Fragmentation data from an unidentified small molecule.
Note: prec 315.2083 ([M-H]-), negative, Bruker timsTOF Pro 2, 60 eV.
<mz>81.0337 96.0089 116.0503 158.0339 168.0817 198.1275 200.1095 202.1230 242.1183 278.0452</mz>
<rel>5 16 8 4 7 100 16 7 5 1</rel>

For [M-H]- the neutral molecule weighs 315.2083 + 1.0073 = 316.2156.
Searched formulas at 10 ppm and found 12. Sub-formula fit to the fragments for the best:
C19H28N2O2 +1.6 ppm, 97%
C9H26F2N8O2 +2.8 ppm, 80%
C17H33O3P -3.7 ppm, 62%
C12H25FN8O +6.5 ppm, 78%
Selected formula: C19H28N2O2 (error +1.6 ppm, RDBE 7).
Fragment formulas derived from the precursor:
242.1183 C15H16NO2-, loss of C4H11N
202.1230 C13H16NO-, loss of C6H11NO
200.1095 C13H14NO-, loss of C6H13NO
198.1275 C14H16N-, loss of C5H11NO2
168.0817 C12H10N-, loss of C7H17NO2
96.0089 C4H2NO2-, loss of C15H25N
81.0337 C5H5O-, loss of C14H22N2O
The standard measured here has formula C19H28N2O2 and structure CC(C)c1cccc(C(C)C)c1NC(=O)C1CCN(C)C(=O)C1.
